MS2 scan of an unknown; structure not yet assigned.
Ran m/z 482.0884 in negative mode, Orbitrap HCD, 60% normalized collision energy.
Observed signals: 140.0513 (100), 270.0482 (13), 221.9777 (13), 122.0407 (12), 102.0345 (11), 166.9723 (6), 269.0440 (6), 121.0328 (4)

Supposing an [M+Cl]- ion, M works out to 482.0884 - 34.9694 = 447.1190 Da.
Filtering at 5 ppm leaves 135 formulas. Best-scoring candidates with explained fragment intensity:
C18H24F2N3O4PS -0.7 ppm, 97%
C19H26FNO6S2 +1.0 ppm, 97%
C13H25ClF2N7O2PS +1.2 ppm, 100%
C22H23ClFN3O2S +1.4 ppm, 100%
Coverage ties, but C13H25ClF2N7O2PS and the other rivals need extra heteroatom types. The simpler C22H23ClFN3O2S is right (+1.4 ppm; RDBE 12).
Working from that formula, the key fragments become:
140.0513 C7H7FNO-, loss of C15H16Cl2N2OS
122.0407 C7H5FN-, loss of C15H18Cl2N2O2S
102.0345 C7H4N-, loss of C15H19Cl2FN2O2S
Interpreted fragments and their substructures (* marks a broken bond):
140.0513 *Nc1ccc(CO)c(F)c1
122.0407 *Cc1ccc(N*)cc1F
Match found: C22H23ClFN3O2S / CC(C)(C)c1nc(-c2cccc(Cl)c2)c(CNC(=O)Nc2ccc(CO)c(F)c2)s1
